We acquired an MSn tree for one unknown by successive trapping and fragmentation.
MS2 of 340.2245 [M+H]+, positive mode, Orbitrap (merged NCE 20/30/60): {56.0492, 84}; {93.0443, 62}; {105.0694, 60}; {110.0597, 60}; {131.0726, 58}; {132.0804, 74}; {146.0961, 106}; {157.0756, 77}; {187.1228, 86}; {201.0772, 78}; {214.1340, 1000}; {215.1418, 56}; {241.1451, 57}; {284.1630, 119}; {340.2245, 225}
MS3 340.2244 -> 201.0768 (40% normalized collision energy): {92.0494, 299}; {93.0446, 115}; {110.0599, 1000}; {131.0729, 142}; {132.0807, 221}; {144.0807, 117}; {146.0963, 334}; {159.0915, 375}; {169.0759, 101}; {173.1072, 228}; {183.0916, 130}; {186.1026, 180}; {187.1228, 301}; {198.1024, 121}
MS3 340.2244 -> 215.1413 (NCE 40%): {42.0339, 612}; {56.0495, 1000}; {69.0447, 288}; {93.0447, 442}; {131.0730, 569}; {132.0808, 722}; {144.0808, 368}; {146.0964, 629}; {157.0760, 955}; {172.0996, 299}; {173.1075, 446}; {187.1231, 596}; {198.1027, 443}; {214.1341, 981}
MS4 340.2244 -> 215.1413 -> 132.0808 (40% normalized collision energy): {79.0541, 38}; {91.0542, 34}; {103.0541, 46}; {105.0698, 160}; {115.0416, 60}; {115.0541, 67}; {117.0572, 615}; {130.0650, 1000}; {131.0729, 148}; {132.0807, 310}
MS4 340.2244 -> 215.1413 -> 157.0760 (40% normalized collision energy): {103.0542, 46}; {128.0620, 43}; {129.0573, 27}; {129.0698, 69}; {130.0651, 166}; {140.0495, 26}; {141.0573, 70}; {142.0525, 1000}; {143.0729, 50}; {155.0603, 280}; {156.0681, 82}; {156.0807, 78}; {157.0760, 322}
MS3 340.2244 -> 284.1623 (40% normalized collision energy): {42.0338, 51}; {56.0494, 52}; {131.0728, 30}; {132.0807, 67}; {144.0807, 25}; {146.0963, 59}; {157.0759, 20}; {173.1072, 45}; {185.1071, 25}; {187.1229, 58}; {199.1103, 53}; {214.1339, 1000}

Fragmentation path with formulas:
C18H26N7+ -(C5H9N4)-> C13H17N3+
C18H26N7+ -(C4H8)-> C14H18N7+
Q: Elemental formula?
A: C18H25N7
Q: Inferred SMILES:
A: Cc1ccc(C)c(-n2ncc(NCc3nnnn3C(C)(C)C)c2C)c1
